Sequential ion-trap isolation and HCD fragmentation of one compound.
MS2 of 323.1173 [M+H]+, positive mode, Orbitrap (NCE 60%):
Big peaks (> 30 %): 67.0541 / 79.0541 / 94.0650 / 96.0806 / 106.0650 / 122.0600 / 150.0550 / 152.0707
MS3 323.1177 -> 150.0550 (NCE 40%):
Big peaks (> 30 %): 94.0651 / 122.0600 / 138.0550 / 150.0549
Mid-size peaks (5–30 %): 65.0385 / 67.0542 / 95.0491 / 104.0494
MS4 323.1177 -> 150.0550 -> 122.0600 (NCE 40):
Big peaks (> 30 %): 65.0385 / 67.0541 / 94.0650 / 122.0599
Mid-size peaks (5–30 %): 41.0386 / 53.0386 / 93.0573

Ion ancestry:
C14H19N4O3S+ -(C6H11N3OS)-> C8H8NO2+ -(CO)-> C7H8NO+
Composition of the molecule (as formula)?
C14H18N4O3S
Can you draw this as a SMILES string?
CCCc1nnc(NC(=O)c2coc(C3CCOCC3)n2)s1
Structure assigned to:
2-(oxan-4-yl)-N-(5-propyl-1,3,4-thiadiazol-2-yl)-1,3-oxazole-4-carboxamide
